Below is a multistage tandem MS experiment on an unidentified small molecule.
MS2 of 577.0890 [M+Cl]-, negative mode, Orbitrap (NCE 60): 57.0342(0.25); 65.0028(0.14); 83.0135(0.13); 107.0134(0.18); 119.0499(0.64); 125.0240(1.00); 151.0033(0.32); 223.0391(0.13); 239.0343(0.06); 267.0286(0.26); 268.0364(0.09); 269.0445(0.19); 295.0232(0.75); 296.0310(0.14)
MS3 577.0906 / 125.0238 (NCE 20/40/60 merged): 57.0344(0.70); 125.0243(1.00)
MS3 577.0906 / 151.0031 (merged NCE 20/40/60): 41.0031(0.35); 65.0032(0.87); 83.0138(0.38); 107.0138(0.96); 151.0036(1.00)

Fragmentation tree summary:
C30H22ClO10-, minus C24H17ClO7 gives C6H5O3-
C30H22ClO10-, minus C23H19ClO6 gives C7H3O4-
formula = C30H22O10
smiles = O=C1CC(c2ccc(O)cc2)Oc2c1c(O)cc(O)c2C1C(=O)c2c(O)cc(O)cc2OC1c1ccc(O)cc1
main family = Clusiaceae
